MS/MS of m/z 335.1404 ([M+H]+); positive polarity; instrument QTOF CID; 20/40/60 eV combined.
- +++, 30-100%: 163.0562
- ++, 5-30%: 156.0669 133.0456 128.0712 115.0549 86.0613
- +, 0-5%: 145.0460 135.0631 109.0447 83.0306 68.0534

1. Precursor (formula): C17H20FN2O4+
2. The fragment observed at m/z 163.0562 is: C10H8FO+
3. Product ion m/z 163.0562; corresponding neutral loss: C7H12N2O3
4. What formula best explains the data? C17H19FN2O4
5. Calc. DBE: 9
6. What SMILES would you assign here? CC(=O)N1CC(O)CC1C(=O)NCc1oc2ccc(F)cc2c1C
